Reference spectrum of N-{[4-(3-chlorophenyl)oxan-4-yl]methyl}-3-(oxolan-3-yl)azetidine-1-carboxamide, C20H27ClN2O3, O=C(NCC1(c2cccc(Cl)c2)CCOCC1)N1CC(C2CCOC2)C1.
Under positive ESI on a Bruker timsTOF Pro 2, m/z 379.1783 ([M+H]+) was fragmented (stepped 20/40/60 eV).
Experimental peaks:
77.0387	86	C6H5+
79.0543	101	C6H7+
81.0699	227	C6H9+
82.0287	34	C4H4NO+
82.0650	39	C5H8N+
83.0493	35	C5H7O+
91.0545	62	C7H7+
93.0703	65	C7H9+
110.0970	87	C7H12N+
111.0810	66	C7H11O+
124.0760	53	C7H10NO+
125.0156	117	C7H6Cl+
128.0622	37	C10H8+
128.1076	458	C7H14NO+
154.0868	125	C8H12NO2+
163.0313	72	C10H8Cl+
171.1134	34	C8H15N2O2+
191.0635	40	C12H12Cl+
379.1792	999	C20H28ClN2O3+
